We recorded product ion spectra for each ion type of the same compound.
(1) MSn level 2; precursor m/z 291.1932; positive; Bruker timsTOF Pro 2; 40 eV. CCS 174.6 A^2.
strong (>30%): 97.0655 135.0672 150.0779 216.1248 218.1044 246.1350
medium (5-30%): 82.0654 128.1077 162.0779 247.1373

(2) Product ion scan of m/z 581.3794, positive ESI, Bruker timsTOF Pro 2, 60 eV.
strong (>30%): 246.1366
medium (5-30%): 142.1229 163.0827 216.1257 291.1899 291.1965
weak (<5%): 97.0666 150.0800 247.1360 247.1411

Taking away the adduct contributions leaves 290.1859 from 291.1932 as [M+H]+, 290.1861 from 581.3794 as [2M+H]+.
FORMULA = C14H22N6O
FRAGMENTS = from the [M+H]+ precursor, 246.1350 C12H16N5O+; 218.1044 C10H12N5O+; 216.1248 C11H14N5+; 135.0672 C6H7N4+; 97.0655 C6H9O+
SMILES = Cc1nnc2ccc(NCC3(N(C)C)CCOCC3)nn12
